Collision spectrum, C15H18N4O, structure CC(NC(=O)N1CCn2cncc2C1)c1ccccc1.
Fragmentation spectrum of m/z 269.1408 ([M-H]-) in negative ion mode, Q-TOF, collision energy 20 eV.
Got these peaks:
>30%: 122.0714 [C6H8N3-] 146.0603 [C9H8NO-] 189.1026 [C11H13N2O-]
5-30%: 120.0559 [C6H6N3-]
<5%: 118.0646 [C8H8N-] 162.0913 [C10H12NO-] 269.1367 [C15H17N4O-]
